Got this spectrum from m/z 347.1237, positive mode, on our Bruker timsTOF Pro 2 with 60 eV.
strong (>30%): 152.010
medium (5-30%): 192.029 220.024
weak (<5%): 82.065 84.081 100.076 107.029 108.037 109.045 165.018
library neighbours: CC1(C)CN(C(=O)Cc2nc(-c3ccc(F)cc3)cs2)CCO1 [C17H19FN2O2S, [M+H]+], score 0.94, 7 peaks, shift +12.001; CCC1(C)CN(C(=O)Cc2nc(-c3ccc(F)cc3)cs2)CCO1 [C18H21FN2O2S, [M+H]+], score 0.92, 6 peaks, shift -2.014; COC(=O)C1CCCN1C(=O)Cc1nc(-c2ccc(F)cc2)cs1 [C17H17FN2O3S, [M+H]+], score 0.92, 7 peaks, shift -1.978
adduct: [M+H]+
formula: C18H19FN2O2S
fragments: 220.024 C11H7FNOS+, 192.029 C10H7FNS+, 100.076 C5H10NO+
diagnostic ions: 109.045 = fluorobenzyl, 100.076 = methylene-morpholinium
smiles: O=C(Cc1nc(-c2ccc(F)cc2)cs1)N1CCOC2(CCC2)C1
name: 2-[4-(4-fluorophenyl)-1,3-thiazol-2-yl]-1-{5-oxa-8-azaspiro[3.5]nonan-8-yl}ethan-1-one
